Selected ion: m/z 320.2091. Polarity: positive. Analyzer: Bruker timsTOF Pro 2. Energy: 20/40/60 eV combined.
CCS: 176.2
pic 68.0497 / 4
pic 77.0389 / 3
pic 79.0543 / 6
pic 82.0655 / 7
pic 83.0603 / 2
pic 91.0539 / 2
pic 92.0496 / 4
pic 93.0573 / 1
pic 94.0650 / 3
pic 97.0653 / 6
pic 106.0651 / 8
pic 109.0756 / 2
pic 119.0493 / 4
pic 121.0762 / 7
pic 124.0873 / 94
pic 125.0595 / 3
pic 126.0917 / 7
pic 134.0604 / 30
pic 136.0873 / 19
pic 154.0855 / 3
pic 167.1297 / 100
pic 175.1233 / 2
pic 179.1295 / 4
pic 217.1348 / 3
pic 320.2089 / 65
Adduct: [M+H]+
Neutral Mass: 319.2008
Candidate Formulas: C13H26FN5O3 (-0.5 ppm), C16H25N5O2 (+3.1 ppm), C21H25N3 (-9.5 ppm); 12 CHNOPSFCl formulas within 10 ppm
Formula: C16H25N5O2
Fragments: 167.1297 C8H15N4+, 136.0873 C7H10N3+, 134.0604 C8H8NO+, 124.0873 C6H10N3+, 106.0651 C7H8N+
Smiles: C1CC2CNCC2(C(=O)N(C)Cc2nnc(C3CC3)n2C)CO1
